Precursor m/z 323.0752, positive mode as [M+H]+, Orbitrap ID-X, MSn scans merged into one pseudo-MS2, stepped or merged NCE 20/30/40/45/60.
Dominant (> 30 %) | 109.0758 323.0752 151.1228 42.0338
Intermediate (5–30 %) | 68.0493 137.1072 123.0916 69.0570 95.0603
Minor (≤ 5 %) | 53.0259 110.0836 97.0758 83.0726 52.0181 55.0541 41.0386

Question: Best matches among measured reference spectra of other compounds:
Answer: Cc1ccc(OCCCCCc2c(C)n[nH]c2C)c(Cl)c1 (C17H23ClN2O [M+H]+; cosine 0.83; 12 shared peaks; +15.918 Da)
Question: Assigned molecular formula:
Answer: C15H19BrN2O
Question: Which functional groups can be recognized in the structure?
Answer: benzene ring, pyrazole, aryl bromide
Question: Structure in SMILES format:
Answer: Cc1n[nH]c(C)c1CCCCOc1ccc(Br)cc1
